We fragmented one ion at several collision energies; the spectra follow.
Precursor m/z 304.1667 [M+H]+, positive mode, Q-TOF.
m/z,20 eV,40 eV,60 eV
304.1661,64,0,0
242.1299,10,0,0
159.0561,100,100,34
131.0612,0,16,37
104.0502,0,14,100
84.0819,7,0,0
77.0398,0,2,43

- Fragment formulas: 242.1299 C14H16N3O+, 159.0561 C9H7N2O+, 131.0612 C8H7N2+, 77.0398 C6H5+
- What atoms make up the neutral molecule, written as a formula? C16H21N3O3
- What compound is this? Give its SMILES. Cc1cc(C(=O)N2CCCC(OCCO)C2)c2n[nH]cc2c1
